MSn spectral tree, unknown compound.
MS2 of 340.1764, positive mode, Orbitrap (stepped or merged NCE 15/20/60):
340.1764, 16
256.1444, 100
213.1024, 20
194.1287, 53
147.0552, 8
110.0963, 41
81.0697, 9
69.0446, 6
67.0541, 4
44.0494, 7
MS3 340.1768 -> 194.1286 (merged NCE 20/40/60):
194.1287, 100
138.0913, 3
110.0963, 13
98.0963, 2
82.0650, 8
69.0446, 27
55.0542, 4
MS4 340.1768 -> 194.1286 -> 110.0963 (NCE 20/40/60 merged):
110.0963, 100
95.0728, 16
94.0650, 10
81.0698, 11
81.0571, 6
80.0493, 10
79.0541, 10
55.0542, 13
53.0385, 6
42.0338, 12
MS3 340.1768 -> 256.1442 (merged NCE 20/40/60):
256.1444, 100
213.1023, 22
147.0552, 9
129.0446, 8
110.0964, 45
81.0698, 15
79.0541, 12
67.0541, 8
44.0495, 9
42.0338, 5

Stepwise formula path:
C18H22N5O2+ -(C8H6N2O)-> C10H16N3O+ -(C3H4N2O)-> C7H12N+
C18H22N5O2+ -(C3H4N2O)-> C15H18N3O+
{"adduct": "[M+H]+", "formula": "C18H21N5O2", "smiles": "Cc1noc(CN2CCC(Cn3cnc4ccccc4c3=O)CC2)n1"}
